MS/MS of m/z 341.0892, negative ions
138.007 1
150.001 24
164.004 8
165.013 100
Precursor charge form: [M-H]-
Neutral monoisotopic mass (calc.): 342.0962
Which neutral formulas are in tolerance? C14H16F2N4O2S (+0.8 ppm), C8H19Cl2F3N6O (+4.5 ppm), C21H17ClF2 (-6.5 ppm), C18H18ClF3O (-9.8 ppm); 91 CHNOPSFCl formulas within 10 ppm
Chemical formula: C14H16F2N4O2S
Main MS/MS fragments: 165.013 C7H5N2OS-, 150.001 C7H4NOS-
Structure, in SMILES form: O=C(Nc1cc(-c2cccs2)on1)NC1CCN(CC(F)F)C1
Proposed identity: 3-[1-(2,2-difluoroethyl)pyrrolidin-3-yl]-1-[5-(thiophen-2-yl)-1,2-oxazol-3-yl]urea
Instrument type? Bruker timsTOF Pro 2
CE: 40 eV
Collision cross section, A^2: 186.0
